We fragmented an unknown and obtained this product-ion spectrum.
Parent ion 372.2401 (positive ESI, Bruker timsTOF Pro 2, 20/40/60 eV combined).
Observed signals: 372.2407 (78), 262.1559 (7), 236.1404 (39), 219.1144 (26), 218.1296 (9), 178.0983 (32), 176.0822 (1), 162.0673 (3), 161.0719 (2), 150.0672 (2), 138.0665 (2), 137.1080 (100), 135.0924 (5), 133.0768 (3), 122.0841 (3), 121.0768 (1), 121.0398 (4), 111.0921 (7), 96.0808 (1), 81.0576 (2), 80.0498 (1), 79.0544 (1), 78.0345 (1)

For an [M+H]+ ion, the uncharged species has mass 372.2401 - 1.0073 = 371.2328 Da.
30 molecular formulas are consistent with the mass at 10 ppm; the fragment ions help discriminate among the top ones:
C17H30FN5O3 -1.2 ppm, 81%
C20H29N5O2 +1.9 ppm, 100%
C18H34N3O3P -2.6 ppm, 81%
C15H30ClN9 +4.2 ppm, 87%
C17H33N5O2S -7.2 ppm, 81%
Of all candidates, C20H29N5O2 explains the product ions best (+1.9 ppm, RDBE 9).
Explaining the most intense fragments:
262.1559 C14H20N3O2+, loss of C6H10N2
236.1404 C12H18N3O2+, loss of C8H12N2
219.1144 C12H15N2O2+, loss of C8H15N3
218.1296 C12H16N3O+, loss of C8H14N2O
178.0983 C9H12N3O+, loss of C11H18N2O
137.1080 C8H13N2+, loss of C12H17N3O2
135.0924 C8H11N2+, loss of C12H19N3O2
121.0398 C6H5N2O+, loss of C14H25N3O
111.0921 C6H11N2+, loss of C14H19N3O2
The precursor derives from 6-(2,6-dimethylmorpholin-4-yl)-N-[1-(1,3,5-trimethyl-1H-pyrazol-4-yl)ethyl]pyridine-3-carboxamide (C20H29N5O2), SMILES Cc1nn(C)c(C)c1C(C)NC(=O)c1ccc(N2CC(C)OC(C)C2)nc1.
